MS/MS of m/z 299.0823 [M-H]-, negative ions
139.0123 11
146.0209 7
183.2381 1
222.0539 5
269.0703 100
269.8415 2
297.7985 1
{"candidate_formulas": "C11H13F5N2O2 (-0.5 ppm), C11H22ClO5P (+0.8 ppm), C11H14ClFN6O (-2.0 ppm), C14H12F4N2O (+3.3 ppm), C7H9F5N8 (+8.5 ppm); 50 CHNOPSFCl formulas within 10 ppm", "formula": "C14H12F4N2O", "precursor_ion": "C14H11F4N2O-", "fragments": "269.0703 C13H9F4N2-; 146.0209 C6H3F3N-", "rdbe": "8", "smiles": "OCC(Nc1ccc(C(F)(F)F)cn1)c1cccc(F)c1", "instrument": "Bruker timsTOF Pro 2", "collision_energy": "20/40/60 eV combined", "ccs": "175.4"}
